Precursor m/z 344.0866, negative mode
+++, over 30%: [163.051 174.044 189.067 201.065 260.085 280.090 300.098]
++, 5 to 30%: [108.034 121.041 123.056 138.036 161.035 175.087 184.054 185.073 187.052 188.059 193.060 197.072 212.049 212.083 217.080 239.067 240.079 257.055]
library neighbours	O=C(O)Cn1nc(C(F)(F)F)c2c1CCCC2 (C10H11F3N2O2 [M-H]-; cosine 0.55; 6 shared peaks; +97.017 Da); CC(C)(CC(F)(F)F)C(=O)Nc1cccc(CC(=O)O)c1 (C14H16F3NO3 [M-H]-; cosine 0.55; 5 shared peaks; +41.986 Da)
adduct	[M-H]-
formula	C14H14F3N3O4
precursor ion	C14H13F3N3O4-
fragments	300.098 C13H13F3N3O2-, 280.090 C13H12F2N3O2-, 189.067 C10H9N2O2-, 174.044 C9H6N2O2-, 163.051 C8H7N2O2-
neutral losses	CO2 (carbon dioxide) to 300.098
smiles	O=C(O)c1ccc(C(=O)NC2CCCN(CC(F)(F)F)C2=O)nc1
instrument	Bruker timsTOF Pro 2
collision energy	40 eV
ccs	186.8
